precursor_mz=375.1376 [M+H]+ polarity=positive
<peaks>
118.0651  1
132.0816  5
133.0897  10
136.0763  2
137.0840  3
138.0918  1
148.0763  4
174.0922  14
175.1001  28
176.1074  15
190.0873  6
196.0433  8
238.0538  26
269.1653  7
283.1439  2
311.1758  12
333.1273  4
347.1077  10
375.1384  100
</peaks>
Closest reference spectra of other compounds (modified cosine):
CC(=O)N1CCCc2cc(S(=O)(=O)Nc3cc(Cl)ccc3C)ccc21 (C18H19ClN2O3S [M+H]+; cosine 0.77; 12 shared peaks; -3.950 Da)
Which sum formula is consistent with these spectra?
C19H22N2O4S
Give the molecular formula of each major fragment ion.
347.1077 C17H19N2O4S+; 238.0538 C11H12NO3S+; 196.0433 C9H10NO2S+; 176.1074 C11H14NO+; 175.1001 C11H13NO+; 174.0922 C11H12NO+; 133.0897 C9H11N+; 132.0816 C9H10N+
From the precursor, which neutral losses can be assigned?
C2H4 (ethylene) to 347.1077
In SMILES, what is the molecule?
CCOc1cccc(NS(=O)(=O)c2ccc3c(c2)CC(C)N3C(C)=O)c1
MS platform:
Bruker timsTOF Pro 2
CE:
20 eV
Collision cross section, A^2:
194.2
